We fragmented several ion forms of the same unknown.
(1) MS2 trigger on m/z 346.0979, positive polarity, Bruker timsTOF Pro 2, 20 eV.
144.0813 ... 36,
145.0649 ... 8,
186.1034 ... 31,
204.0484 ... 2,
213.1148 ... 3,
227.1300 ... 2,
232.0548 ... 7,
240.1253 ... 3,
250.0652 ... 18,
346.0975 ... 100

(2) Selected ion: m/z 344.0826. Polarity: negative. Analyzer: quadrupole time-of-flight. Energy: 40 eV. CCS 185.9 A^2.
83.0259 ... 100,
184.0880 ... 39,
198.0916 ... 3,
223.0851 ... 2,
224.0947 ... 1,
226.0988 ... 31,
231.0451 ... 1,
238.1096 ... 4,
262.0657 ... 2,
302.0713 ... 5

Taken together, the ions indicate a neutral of 345.0906 from 346.0979 as [M+H]+, 345.0899 from 344.0826 as [M-H]-.
Formula: C15H15N5O3S
Fragments: from the [M-H]- precursor, 302.0713 C13H12N5O2S-; 184.0880 C11H10N3-; 83.0259 C3H3N2O-
Smiles: C1CCc2cc(-c3n[nH]c(S(=O)(=O)Cc4noc(C)n4)n3)ccc21
